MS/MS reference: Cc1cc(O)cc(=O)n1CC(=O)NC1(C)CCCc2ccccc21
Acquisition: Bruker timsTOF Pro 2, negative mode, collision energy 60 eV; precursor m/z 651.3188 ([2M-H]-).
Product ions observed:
**>30%** 325.1564
**5-30%** 138.0563	164.0353
**<5%** 124.0399	136.0401
